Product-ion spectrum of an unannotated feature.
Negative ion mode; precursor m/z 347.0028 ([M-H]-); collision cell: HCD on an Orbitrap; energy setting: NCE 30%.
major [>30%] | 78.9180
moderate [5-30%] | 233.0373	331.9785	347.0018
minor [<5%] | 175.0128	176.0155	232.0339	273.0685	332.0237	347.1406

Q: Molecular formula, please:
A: C15H13BrN2O3
Q: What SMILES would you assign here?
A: COc1cc(C=Nc2oc(C)c(C)c2C#N)cc(Br)c1O
